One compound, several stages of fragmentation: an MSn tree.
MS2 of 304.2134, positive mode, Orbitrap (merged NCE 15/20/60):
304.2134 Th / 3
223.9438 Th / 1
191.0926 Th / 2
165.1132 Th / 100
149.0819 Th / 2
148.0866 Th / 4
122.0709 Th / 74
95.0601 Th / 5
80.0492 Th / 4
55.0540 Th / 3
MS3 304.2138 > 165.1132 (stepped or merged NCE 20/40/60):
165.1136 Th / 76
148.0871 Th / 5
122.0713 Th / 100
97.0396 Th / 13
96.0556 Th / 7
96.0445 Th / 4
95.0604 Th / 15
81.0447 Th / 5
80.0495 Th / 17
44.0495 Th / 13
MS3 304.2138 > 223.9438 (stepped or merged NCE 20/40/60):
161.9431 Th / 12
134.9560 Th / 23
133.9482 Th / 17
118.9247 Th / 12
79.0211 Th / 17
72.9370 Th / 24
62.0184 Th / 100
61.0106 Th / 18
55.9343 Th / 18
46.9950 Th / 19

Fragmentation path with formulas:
C16H26N5O+ -(C8H13NO)-> C8H13N4+
Adduct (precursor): [M+H]+. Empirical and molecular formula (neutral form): C16H25N5O. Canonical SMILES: CC1(C)CCC(NC(=O)N2CCN(c3ncccn3)CC2)C1.
